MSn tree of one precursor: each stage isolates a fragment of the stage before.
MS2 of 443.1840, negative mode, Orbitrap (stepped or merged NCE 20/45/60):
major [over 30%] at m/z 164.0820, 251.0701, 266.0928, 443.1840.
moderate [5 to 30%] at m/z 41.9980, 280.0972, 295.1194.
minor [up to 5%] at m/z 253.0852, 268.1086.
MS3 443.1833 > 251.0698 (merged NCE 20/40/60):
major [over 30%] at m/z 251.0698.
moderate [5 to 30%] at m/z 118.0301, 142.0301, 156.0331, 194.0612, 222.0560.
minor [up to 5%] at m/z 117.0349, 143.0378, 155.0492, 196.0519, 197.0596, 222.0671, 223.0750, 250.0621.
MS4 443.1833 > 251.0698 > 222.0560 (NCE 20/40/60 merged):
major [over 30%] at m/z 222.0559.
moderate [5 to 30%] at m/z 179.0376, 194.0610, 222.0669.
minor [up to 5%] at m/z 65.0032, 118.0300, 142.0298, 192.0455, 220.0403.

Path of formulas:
C24H23N6O3- -(C12H16O2)-> C12H7N6O- -(HN2)-> C12H6N4O-
Question: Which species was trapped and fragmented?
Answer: [M-H]-
Question: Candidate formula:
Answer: C24H24N6O3
Question: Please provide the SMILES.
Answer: COc1ccc(-c2cc3nc4c(c(=O)n3[nH]2)CN(C(=O)c2n[nH]c3c2CCCC3)CC4)cc1
